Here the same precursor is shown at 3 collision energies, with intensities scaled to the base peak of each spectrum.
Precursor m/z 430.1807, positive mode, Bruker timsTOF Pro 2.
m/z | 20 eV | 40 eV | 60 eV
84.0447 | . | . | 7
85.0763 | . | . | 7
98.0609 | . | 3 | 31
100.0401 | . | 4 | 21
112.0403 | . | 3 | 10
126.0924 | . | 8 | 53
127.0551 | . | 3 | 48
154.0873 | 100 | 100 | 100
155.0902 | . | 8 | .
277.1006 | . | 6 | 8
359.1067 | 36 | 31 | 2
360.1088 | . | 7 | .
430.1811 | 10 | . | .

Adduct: [M+H]+
Fragments: 359.1067 C18H19N2O4S+; 154.0873 C8H12NO2+; 127.0551 C10H7+; 126.0924 C7H12NO+; 112.0403 C5H6NO2+; 100.0401 C4H6NO2+; 98.0609 C5H8NO+
Formula: C22H27N3O4S
Smiles: O=C(CCC(=O)N1CCN(S(=O)(=O)c2ccc3ccccc3c2)CC1)N1CCCC1
